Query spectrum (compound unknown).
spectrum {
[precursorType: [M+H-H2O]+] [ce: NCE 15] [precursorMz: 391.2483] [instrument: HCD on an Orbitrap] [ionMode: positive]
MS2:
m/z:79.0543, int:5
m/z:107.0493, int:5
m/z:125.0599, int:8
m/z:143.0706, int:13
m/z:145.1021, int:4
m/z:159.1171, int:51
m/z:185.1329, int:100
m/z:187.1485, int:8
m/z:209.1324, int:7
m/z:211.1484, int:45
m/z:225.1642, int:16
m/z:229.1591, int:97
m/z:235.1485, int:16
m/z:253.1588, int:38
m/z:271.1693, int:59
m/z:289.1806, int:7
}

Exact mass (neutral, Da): 408.2512
Give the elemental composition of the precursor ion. C23H35O5+
Fragment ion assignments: 271.1693 C18H23O2+, 229.1591 C16H21O+, 185.1329 C14H17+
The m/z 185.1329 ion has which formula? C14H17+
Which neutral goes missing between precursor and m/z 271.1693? C5H12O3
Top-ranked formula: C23H36O6
What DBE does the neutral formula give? 6
What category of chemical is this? Medium-chain hydroxy acids and derivatives
Anyone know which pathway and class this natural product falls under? Polyketides; Cyclic polyketides; Monacolins and Monacolin derivatives
Which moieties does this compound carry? carboxylic acid; ester; alcohol
Top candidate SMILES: C(CC1C(C)C=CC2=CCCC(OC(=O)C(C)CC)C21)C(O)CC(O)CC(=O)O
Chemical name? Mevinic acid
